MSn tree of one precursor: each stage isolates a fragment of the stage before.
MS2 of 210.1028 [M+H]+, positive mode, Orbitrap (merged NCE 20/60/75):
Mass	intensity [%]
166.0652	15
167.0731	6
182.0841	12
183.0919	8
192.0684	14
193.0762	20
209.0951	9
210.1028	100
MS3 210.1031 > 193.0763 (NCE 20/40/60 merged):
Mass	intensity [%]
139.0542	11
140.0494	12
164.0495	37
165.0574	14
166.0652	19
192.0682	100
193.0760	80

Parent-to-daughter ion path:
C13H12N3+ -(H3N)-> C13H9N2+
1. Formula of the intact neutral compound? C13H11N3
2. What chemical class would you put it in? Benzoquinolines
3. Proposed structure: Nc1ccc2cc3ccc(N)cc3nc2c1
4. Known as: Proflavine
